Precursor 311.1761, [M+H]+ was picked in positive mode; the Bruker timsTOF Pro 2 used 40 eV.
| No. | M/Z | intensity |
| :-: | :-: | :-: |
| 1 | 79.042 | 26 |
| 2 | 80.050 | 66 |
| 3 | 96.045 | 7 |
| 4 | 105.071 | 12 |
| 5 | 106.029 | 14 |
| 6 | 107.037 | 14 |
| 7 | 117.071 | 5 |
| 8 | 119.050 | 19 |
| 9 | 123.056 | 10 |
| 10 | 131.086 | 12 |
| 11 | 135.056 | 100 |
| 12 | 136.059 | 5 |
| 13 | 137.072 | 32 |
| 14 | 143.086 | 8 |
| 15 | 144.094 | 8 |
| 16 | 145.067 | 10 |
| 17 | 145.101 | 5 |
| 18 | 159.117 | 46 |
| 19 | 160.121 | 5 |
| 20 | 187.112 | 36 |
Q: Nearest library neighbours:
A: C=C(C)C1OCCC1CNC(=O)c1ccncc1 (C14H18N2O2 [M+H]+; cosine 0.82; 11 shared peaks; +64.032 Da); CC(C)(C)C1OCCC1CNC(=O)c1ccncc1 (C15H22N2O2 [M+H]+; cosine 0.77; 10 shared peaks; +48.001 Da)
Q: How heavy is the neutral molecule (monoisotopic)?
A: 310.1681
Q: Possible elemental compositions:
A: C12H22N8S (0.0 ppm), C10H24FN6O2P (+1.9 ppm), C19H22N2O2 (+2.2 ppm), C9H23FN8OS (-3.7 ppm), C12H19FN8O (+7.2 ppm); 25 CHNOPSFCl formulas within 10 ppm
Q: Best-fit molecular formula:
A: C19H22N2O2
Q: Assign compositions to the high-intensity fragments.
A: 159.117 C12H15+, 135.056 C7H7N2O+, 80.050 C5H6N+
Q: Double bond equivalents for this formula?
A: 10
Q: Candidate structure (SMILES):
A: C1(CNC(=O)c2ccncc2)CCCOC1c1ccc(C)cc1
Q: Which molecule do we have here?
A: N-{[2-(4-methylphenyl)oxan-3-yl]methyl}pyridine-4-carboxamide
